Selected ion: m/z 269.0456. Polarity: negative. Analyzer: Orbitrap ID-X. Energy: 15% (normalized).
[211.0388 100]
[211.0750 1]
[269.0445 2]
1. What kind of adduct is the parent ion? [M-H]-
2. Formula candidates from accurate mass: C15H10O5 (+0.2 ppm), C6H12F2N6S2 (-1.5 ppm), C8H16ClN2O4P (-2.8 ppm), C10H13F3O3S (-3.2 ppm), C9H16Cl2N2O3 (-3.4 ppm); 19 CHNOPSFCl formulas within 5 ppm
3. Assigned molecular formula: C15H10O5
4. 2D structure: O=c1c2ccccc2oc2cc(OCC(=O)O)ccc12
